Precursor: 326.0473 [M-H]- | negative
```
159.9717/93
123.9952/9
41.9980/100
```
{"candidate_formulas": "C7H15Cl2N9S (-0.7 ppm), C17H10FNO5 (+0.8 ppm), C14H15Cl2N3O2 (+1.4 ppm), C12H14ClN5O2S (-3.4 ppm), C18H11F2NOS (+5.0 ppm); 41 CHNOPSFCl formulas within 5 ppm", "formula": "C14H15Cl2N3O2", "smiles": "c1c(NC(=O)NCC(O)c2cccn2C)ccc(Cl)c1Cl", "instrument": "Orbitrap ID-X", "collision_energy": "NCE 60%"}
